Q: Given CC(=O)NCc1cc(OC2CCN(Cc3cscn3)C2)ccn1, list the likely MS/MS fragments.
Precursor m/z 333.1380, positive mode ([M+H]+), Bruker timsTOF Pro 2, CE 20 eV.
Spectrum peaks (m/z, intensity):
- tall, over 30%: 167.064 [C8H11N2S+]
- medium, 5 to 30%: 333.137 [C16H21N4O2S+]; 169.060; 98.007 [C4H4NS+]
CCS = 175.4
